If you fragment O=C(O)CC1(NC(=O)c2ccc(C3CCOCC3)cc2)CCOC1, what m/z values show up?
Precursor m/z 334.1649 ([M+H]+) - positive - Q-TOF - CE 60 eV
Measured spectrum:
strong (>30%): 91.055 105.070 115.055 117.071 128.062 189.091
medium (5-30%): 77.039 79.055 83.050 103.055 105.034 116.062 127.054 131.050 131.086 133.065 143.085 188.108
Collision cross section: 184.8
